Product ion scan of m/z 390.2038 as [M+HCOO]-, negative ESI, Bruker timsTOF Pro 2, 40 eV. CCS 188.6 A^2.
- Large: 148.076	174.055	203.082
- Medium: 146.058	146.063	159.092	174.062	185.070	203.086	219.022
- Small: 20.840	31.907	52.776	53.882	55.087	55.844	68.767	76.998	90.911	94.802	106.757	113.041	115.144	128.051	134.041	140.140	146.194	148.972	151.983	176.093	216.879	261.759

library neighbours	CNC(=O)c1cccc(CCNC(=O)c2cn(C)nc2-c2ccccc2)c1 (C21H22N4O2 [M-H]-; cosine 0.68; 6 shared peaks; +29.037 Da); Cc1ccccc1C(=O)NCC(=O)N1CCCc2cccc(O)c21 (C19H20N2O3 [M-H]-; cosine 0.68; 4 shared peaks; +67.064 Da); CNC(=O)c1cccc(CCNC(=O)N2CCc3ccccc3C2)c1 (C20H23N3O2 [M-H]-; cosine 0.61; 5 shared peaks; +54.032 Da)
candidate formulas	C19H27N3O3 (+1.0 ppm), C14H28ClN7O (+3.5 ppm), C15H23N9O (+8.8 ppm); 26 CHNOPSFCl formulas within 10 ppm
formula	C19H27N3O3
fragments	174.055 C10H8NO2-, 148.076 C9H10NO-, 146.063 C9H8NO-, 128.051 C9H6N-
smiles	CNC(=O)c1cccc(CCNC(=O)N2CCC(C3CCOC3)C2)c1
